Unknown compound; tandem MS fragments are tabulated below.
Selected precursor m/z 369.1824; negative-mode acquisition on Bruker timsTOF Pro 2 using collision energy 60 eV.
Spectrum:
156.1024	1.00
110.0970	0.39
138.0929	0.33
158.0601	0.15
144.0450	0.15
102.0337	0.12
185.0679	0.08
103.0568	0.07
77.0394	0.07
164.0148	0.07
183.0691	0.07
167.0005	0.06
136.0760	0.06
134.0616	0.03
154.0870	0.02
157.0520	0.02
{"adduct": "[M-H]-", "neutral_mass": "370.1893", "precursor_ion": "C21H25N2O4-", "fragments": "158.0601 C10H8NO-; 156.1024 C8H14NO2-; 144.0450 C9H6NO-; 138.0929 C8H12NO-; 110.0970 C7H12N-; 103.0568 C8H7-; 102.0337 C7H4N-; 77.0394 C6H5-", "formula": "C21H26N2O4", "rdbe": "10", "groups": "carboxylic acid; amide; benzene ring; piperidine", "smiles": "c1ccccc1-c1cnc(CCCC(=O)N2CCCCC2CCC(=O)O)o1"}
